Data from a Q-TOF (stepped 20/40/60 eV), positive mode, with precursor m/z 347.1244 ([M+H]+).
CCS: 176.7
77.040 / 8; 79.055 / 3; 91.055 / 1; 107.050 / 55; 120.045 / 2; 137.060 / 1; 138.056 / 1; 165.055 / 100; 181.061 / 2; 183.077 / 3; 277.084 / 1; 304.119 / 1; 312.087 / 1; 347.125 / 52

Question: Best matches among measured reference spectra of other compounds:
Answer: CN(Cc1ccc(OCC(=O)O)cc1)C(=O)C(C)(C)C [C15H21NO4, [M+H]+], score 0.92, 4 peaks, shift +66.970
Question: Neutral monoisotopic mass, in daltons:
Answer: 346.1165
Question: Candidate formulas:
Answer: C17H18N2O6 (+1.8 ppm), C12H24FO8P (-6.2 ppm), C12H24F2N2O3S2 (-7.3 ppm); 89 CHNOPSFCl formulas within 10 ppm
Question: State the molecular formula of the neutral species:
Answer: C17H18N2O6
Question: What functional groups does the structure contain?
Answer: carboxylic acid; amide; benzene ring
Question: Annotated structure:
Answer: O=C(O)COc1cccc(CNC(=O)c2ncoc2C2CCCO2)c1
Question: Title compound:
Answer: 2-[3-({[5-(oxolan-2-yl)-1,3-oxazol-4-yl]formamido}methyl)phenoxy]acetic acid
